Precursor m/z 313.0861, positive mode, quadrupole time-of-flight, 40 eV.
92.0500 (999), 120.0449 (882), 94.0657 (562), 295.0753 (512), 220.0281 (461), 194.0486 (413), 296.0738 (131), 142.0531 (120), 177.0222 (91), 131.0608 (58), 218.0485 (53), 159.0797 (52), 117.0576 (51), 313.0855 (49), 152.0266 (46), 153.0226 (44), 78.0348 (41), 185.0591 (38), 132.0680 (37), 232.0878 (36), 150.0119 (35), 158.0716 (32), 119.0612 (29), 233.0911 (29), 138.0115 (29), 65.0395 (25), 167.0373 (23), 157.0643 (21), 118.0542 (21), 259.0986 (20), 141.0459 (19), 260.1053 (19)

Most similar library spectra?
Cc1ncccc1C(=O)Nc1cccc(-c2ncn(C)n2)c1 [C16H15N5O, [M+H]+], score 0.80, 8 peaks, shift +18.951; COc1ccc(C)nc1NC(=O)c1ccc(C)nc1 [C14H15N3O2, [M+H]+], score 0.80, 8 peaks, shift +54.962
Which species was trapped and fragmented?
[M+H]+
Formula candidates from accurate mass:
C16H13ClN4O (+3.3 ppm), C14H17FN2OS2 (+7.0 ppm), C19H9FN4 (-7.4 ppm), C9H10ClFN10 (+8.3 ppm), C10H17F5O3S (-9.7 ppm); 68 CHNOPSFCl formulas within 10 ppm
Assigned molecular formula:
C16H13ClN4O
Label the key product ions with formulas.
295.0753 C16H12ClN4+; 220.0281 C10H7ClN3O+; 194.0486 C9H9ClN3+; 177.0222 C9H6ClN2+; 142.0531 C9H6N2+; 120.0449 C7H6NO+; 94.0657 C6H8N+; 92.0500 C6H6N+
Annotated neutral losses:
H2O (water) to 295.0753
Annotated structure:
Cc1ncccc1C(=O)Nc1ccn(-c2ccccc2Cl)n1
